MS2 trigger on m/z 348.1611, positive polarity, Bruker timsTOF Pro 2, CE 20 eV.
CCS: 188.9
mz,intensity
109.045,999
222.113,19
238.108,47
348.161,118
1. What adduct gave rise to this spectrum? [M+H]+
2. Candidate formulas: C12H28ClFN3O3P (-0.8 ppm), C19H22FNO4 (+1.5 ppm), C17H19F2N5O (-5.6 ppm); 53 CHNOPSFCl formulas within 10 ppm
3. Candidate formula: C19H22FNO4
4. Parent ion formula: C19H23FNO4+
5. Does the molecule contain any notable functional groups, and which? carboxylic acid; amide; benzene ring; piperidine; aryl fluoride
6. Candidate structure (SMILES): C(=O)(N1CCC(OCc2ccc(F)cc2)CC1)C12CC(C(=O)O)(C1)C2
7. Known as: 3-{4-[(4-fluorophenyl)methoxy]piperidine-1-carbonyl}bicyclo[1.1.1]pentane-1-carboxylic acid
